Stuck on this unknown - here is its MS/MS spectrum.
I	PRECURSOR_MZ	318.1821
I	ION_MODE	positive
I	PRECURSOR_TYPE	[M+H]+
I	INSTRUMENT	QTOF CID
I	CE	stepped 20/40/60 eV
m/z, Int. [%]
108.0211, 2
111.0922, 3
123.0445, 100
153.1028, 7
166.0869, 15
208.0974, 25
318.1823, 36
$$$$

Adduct [M+H]+ -> M = 318.1821 - 1.0073 = 317.1748 Da
23 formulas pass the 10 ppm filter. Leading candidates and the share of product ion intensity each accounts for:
C14H24FN3O4 -0.8 ppm, 84%
C17H23N3O3 +2.8 ppm, 100%
C11H24N7O2P +6.0 ppm, 84%
C10H20FN9O2 +7.6 ppm, 84%
Fragment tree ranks C17H23N3O3 first (+2.8 ppm, RDBE 8).
Can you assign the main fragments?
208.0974 C11H14NO3+, loss of C6H10N2
166.0869 C9H12NO2+, loss of C8H12N2O
153.1028 C8H13N2O+, loss of C9H11NO2
123.0445 C7H7O2+, loss of C10H17N3O
111.0922 C6H11N2+, loss of C11H13NO3
Final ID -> CCc1ccc(C(=O)N2CCOCC2c2c(C)nn(C)c2C)o1 | C17H23N3O3
